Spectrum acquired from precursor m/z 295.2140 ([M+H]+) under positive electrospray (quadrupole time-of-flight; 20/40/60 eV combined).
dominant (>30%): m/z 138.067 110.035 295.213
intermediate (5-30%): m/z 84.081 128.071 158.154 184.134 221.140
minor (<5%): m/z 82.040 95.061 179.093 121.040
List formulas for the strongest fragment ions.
221.140 C11H17N4O+, 184.134 C10H18NO2+, 158.154 C9H20NO+, 138.067 C6H8N3O+, 128.071 C6H10NO2+, 110.035 C4H4N3O+, 84.081 C5H10N+, 82.040 C3H4N3+
Precursor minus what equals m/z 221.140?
C4H10O
Diagnostic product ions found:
84.081 = tetrahydropyridinium (piperidine type)
Molecular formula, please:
C15H26N4O2
Putative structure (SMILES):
n1cc(NC(=O)N2CCC(OCC(C)C)CC2)cn1CC
